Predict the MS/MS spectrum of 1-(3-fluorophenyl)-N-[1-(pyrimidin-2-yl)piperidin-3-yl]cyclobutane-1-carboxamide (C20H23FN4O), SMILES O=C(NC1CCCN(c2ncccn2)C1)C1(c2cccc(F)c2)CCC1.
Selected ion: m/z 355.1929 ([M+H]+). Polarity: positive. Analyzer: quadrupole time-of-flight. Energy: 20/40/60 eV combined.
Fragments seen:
79.0291: 3 (C4H3N2+)
101.0391: 4 (C8H5+)
108.0561: 16 (C5H6N3+)
109.0453: 43 (C7H6F+)
121.0454: 16 (C8H6F+)
129.0700: 6 (C10H9+)
134.0531: 6 (C9H7F+)
134.0718: 22 (C7H8N3+)
135.0692: 4
147.0608: 4 (C10H8F+)
149.0767: 64 (C10H10F+)
162.1032: 54
355.1936: 100 (C20H24FN4O+)
CCS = 176.9
